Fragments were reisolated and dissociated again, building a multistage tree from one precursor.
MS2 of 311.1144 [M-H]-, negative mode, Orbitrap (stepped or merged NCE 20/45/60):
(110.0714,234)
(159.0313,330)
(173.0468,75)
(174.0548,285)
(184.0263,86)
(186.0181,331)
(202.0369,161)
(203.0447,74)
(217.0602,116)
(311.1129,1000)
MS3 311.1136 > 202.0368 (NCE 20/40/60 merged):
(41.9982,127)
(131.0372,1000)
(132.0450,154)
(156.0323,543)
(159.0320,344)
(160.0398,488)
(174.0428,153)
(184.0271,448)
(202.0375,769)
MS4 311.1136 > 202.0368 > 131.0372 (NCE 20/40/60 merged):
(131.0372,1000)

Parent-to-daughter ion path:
C16H15N4O3- -(C6H9N2)-> C10H6N2O3- -(C2HNO2)-> C8H5NO-
formula: C16H16N4O3
smiles: COc1ccc2c(=O)c(C(=O)NCCc3cnc[nH]3)c[nH]c2c1
